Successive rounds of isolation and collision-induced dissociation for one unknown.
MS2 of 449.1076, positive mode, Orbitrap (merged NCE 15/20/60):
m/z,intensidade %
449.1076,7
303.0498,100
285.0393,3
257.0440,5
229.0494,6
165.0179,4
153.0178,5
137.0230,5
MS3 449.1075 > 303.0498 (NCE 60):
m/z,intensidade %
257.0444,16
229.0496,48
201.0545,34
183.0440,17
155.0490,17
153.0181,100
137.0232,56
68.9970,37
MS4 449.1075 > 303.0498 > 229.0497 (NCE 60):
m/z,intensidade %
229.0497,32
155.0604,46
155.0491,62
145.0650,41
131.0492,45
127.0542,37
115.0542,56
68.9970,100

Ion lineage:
C21H21O11+ -(C6H10O4)-> C15H11O7+
Question: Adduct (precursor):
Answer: [M+H]+
Question: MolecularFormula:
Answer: C21H20O11
Question: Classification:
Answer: Phenylpropanoids and polyketides > Flavonoids
Question: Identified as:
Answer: Vincetoxicoside B
Question: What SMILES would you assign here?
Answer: CC1OC(Oc2cc(O)c3c(=O)c(O)c(-c4ccc(O)c(O)c4)oc3c2)C(O)C(O)C1O
Question: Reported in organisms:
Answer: Hypericum japonicum, Arabidopsis thaliana
